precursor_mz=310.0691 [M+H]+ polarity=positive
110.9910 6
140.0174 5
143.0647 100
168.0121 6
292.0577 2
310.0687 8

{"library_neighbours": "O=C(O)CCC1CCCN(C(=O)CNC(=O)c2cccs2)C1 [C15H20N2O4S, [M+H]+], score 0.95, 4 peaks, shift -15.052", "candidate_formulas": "C10H13F6NOS (-1.2 ppm), C10H16NO8P (+1.5 ppm), C9H15N3O7S (-4.0 ppm), C13H15N3O2S2 (+4.1 ppm), C13H9F6NO (+9.7 ppm); 70 CHNOPSFCl formulas within 10 ppm", "formula": "C13H15N3O2S2", "precursor_ion": "C13H16N3O2S2+", "smiles": "CC(C)c1cnc(NC(=O)CNC(=O)c2ccsc2)s1", "instrument": "Bruker timsTOF Pro 2", "collision_energy": "20 eV"}
